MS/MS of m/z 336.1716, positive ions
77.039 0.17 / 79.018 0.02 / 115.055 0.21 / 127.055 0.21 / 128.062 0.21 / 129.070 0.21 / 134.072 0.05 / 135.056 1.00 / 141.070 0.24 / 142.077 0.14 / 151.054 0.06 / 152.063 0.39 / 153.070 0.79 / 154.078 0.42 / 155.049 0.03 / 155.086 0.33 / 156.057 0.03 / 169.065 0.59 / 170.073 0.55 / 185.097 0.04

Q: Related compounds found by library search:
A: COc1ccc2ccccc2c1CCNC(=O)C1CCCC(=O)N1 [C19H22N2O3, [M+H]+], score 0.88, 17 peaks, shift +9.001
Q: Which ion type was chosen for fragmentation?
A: [M+H]+
Q: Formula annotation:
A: C20H21N3O2
Q: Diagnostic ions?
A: 77.039 = phenyl
Q: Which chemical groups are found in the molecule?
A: amide, methoxy, benzene ring, pyrazole
Q: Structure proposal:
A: COc1ccc2ccccc2c1CCNC(=O)c1cc2n(n1)CCC2
Q: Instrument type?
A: Bruker timsTOF Pro 2
Q: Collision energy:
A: 60 eV
Q: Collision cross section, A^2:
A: 179.4
